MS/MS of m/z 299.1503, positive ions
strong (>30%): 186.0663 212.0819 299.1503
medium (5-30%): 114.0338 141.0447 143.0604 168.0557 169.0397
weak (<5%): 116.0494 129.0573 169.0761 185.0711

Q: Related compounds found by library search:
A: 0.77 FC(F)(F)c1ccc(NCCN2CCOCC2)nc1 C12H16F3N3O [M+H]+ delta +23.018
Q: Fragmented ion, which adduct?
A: [M+H]+
Q: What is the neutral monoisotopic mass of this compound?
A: 298.1430
Q: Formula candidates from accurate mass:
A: C16H18N4O2 (+0.2 ppm), C8H20ClFN8O (-0.8 ppm), C16H26OS2 (+1.7 ppm); 14 CHNOPSFCl formulas within 5 ppm
Q: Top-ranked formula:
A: C16H18N4O2
Q: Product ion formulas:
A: 212.0819 C12H10N3O+; 186.0663 C10H8N3O+; 169.0397 C10H5N2O+; 168.0557 C10H6N3+
Q: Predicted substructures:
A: tertiary amine; benzene ring; indole; morpholine
Q: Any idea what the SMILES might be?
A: O=c1c2[nH]c3ccccc3c2cnn1CCN1CCOCC1
Q: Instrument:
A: Orbitrap ID-X, MSn scans merged into one pseudo-MS2
Q: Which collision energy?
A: stepped or merged NCE 15/20/30/40/60
